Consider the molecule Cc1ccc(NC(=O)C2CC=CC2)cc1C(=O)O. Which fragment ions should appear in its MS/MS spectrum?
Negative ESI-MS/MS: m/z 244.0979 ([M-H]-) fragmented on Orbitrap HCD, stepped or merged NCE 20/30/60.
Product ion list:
41.9981: 15% CNO-
106.0658: 5% C7H8N-
110.0606: 3% C6H8NO-
200.1075: 100% C13H14NO-
244.0972: 23% C14H14NO3-
